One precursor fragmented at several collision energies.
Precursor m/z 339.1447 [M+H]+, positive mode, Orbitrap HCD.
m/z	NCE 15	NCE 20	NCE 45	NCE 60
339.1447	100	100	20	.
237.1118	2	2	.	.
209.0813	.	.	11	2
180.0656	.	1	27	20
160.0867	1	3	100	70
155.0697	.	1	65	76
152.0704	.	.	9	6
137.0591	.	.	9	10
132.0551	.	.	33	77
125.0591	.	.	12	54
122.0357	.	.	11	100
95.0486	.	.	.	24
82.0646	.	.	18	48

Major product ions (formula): 180.0656 C9H10NO3+; 160.0867 C9H10N3+; 137.0591 C8H9O2+; 132.0551 C7H6N3+; 125.0591 C7H9O2+; 95.0486 C6H7O+. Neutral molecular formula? C18H18N4O3. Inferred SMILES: COc1cc(NC(=O)c2ccc3nc(C4CC4)cn3n2)cc(OC)c1. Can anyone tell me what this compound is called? 2-cyclopropyl-N-(3,5-dimethoxyphenyl)imidazo[1,2-b]pyridazine-6-carboxamide.
